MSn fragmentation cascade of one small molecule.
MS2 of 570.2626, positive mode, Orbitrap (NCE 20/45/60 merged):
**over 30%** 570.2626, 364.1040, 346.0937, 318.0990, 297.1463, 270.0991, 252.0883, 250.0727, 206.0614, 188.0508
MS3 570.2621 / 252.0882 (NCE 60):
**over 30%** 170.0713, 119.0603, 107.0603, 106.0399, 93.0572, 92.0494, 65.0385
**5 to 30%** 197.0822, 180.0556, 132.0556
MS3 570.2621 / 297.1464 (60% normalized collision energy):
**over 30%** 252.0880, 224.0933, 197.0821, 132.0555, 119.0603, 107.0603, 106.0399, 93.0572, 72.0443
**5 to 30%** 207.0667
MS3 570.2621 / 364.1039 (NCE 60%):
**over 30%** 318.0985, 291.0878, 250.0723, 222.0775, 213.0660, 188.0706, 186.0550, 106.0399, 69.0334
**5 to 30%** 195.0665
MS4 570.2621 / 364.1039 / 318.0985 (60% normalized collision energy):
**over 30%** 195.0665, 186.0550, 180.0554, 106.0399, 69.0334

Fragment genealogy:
C31H33FN7O3+, minus C16H16FNO2 gives C15H17N6O+
C31H33FN7O3+, minus C10H21FNO2 gives C21H12N6O+
{"adduct": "[M+H]+", "formula": "C31H32FN7O3", "smiles": "CN(C)C(=O)c1cc2cnc(Nc3ccc(NC(=O)C4(C(=O)Nc5ccc(F)cc5)CC4)cc3)nc2n1C1CCCC1", "name": "CDK9-IN-8"}
